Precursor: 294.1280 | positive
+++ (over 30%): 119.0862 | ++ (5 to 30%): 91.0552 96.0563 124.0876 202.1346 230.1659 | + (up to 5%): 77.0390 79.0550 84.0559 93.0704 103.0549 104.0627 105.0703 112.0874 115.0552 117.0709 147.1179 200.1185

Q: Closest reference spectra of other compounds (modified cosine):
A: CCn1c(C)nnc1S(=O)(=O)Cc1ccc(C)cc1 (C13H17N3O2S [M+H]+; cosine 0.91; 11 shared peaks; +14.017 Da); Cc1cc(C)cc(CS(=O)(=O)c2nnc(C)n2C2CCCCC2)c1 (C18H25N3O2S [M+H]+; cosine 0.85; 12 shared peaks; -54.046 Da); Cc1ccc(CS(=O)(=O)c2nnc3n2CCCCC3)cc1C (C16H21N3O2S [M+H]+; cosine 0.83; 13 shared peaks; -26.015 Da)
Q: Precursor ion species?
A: [M+H]+
Q: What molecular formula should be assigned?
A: C14H19N3O2S
Q: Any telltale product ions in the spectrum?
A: 91.0552 = benzyl/tropylium; 77.0390 = phenyl
Q: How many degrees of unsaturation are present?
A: 7
Q: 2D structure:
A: CCn1c(C)nnc1S(=O)(=O)Cc1cc(C)ccc1C
Q: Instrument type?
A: Bruker timsTOF Pro 2
Q: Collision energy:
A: 40 eV
